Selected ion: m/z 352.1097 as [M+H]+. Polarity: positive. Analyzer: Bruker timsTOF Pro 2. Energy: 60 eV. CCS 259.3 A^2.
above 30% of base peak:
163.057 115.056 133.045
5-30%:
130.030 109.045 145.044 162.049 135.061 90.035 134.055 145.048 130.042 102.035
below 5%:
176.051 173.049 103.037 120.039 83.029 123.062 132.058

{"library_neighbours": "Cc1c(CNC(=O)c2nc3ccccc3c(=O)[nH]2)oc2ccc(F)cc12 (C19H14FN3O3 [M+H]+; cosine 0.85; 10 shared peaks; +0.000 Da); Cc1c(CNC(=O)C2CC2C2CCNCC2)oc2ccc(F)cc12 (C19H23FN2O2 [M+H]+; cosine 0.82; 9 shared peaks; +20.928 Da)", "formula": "C19H14FN3O3", "groups": "amide, benzene ring, furan, aryl fluoride", "smiles": "Cc1c(CNC(=O)c2n[nH]c(=O)c3ccccc23)oc2ccc(F)cc12", "name": "N-[(5-fluoro-3-methyl-1-benzofuran-2-yl)methyl]-4-oxo-3,4-dihydrophthalazine-1-carboxamide"}
